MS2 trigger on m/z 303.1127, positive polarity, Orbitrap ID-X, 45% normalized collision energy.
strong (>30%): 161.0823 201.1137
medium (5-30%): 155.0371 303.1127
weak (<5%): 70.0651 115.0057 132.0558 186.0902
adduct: [M+H]+
formula: C14H15ClN6
smiles: Cn1ccc2c(N3CC(Cn4cc(Cl)cn4)C3)ncnc21
name: 4-chloro-1-[(1-{7-methyl-7H-pyrrolo[2,3-d]pyrimidin-4-yl}azetidin-3-yl)methyl]-1H-pyrazole
